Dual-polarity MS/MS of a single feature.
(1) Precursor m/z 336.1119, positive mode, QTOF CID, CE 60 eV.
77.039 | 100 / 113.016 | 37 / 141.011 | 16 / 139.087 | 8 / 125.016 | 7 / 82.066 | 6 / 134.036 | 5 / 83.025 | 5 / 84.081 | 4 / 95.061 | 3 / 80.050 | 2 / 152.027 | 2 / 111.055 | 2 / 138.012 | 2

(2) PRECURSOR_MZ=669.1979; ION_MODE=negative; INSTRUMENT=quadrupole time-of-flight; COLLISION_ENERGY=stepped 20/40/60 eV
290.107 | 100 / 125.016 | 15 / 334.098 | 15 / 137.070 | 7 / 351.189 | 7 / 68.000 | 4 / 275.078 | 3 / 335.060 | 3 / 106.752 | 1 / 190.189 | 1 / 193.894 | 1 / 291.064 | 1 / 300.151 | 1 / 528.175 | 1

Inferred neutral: 335.1046 from 336.1119 as [M+H]+, 335.1026 from 669.1979 as [2M-H]-
Suggest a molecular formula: C16H18ClN3O3. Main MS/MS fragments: from the [2M-H]- precursor, 290.107 C15H17ClN3O-, 137.070 C7H9N2O-, 125.016 C7H6Cl-, 68.000 C2N2O-. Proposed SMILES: Cc1noc(C2CCCN(C(C(=O)O)c3cccc(Cl)c3)C2)n1.
